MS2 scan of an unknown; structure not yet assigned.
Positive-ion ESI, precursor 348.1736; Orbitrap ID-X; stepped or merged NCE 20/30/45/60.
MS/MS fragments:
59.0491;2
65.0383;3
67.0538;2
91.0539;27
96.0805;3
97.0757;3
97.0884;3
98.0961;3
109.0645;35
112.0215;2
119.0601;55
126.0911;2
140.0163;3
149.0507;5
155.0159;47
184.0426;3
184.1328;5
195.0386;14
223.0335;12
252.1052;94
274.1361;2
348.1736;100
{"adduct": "[M+H]+", "neutral_mass": "347.1667", "precursor_ion": "C18H26N3O2S+", "fragments": "252.1052 C13H18NO2S+; 155.0159 C7H7O2S+; 149.0507 C5H11NO2S+; 119.0601 C7H7N2+; 91.0539 C7H7+", "formula": "C18H25N3O2S", "rdbe": "8", "groups": "sulfonamide, benzene ring, piperidine, imidazole", "smiles": "CCc1nccn1CC1CCN(S(=O)(=O)c2ccc(C)cc2)CC1"}
